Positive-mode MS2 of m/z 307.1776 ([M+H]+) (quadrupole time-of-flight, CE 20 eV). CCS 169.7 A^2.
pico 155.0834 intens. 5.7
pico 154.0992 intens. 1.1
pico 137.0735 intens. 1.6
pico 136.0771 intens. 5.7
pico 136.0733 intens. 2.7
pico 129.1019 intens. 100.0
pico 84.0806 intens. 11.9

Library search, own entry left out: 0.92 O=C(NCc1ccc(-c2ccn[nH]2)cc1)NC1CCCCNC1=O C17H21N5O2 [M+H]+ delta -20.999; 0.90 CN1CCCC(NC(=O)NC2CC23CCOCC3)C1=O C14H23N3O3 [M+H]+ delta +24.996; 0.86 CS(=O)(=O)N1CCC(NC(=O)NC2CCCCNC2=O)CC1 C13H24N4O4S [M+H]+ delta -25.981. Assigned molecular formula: C15H22N4O3. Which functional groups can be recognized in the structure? lactam; urea; pyridine. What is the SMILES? CCOc1ncccc1CNC(=O)NC1CCCCNC1=O.
